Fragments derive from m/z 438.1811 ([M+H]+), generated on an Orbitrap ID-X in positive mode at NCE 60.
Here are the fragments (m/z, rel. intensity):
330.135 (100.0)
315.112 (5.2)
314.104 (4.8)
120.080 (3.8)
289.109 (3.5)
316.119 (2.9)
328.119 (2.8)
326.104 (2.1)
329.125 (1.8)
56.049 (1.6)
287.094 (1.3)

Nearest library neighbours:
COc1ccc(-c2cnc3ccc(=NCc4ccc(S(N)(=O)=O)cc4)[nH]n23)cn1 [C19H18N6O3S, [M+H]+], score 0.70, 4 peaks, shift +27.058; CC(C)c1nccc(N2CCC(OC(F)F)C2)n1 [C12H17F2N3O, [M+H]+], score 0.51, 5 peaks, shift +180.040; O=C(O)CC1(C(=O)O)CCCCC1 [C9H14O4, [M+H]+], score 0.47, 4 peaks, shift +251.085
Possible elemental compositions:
C18H25FN7O3P (-0.5 ppm), C19H25ClFN7O2 (-0.9 ppm), C22H24ClN7O (+1.7 ppm); 87 CHNOPSFCl formulas within 5 ppm
Best-fit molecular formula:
C22H24ClN7O
What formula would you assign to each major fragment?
330.135 C19H16N5O+; 314.104 C18H12N5O+; 120.080 C8H10N+
Which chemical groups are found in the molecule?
amide, secondary amine, aniline nitrogen, benzene ring, piperazine, pyrimidine, aryl chloride
Give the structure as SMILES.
c1(Nc2nc(Nc3ccc(N4CCNCC4)cc3)ncc2Cl)ccccc1C(=O)NC
